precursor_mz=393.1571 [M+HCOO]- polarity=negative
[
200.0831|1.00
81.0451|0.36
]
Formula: C20H20N4O2
Groups: amide, benzene ring, imidazole
Smiles: Cc1ncc(C(=O)NCCc2cccc(C(N)=O)c2)n1-c1ccccc1
Instrument: Bruker timsTOF Pro 2
Collision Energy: 40 eV
Ccs: 186.3
